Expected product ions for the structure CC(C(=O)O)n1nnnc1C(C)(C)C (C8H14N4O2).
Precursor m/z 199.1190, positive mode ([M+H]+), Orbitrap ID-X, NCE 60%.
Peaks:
Dominant: 55.0176 [C3H3O+],57.0696 [C4H9+]
Intermediate: 41.0384 [C3H5+],44.0493,45.0333 [C2H5O+],71.0349 [CH3N4+],72.0440,73.0281 [C3H5O2+],127.0975 [C5H11N4+]
Minor: 43.0177 [C2H3O+]
